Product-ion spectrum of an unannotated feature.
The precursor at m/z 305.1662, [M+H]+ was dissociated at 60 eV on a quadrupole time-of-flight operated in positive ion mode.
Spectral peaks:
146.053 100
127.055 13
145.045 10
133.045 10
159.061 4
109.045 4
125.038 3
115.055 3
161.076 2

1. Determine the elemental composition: C17H21FN2O2
2. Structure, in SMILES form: O=C(NCC1CCCO1)N1CC=C(c2ccc(F)cc2)CC1
3. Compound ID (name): 4-(4-fluorophenyl)-N-[(oxolan-2-yl)methyl]-1,2,3,6-tetrahydropyridine-1-carboxamide
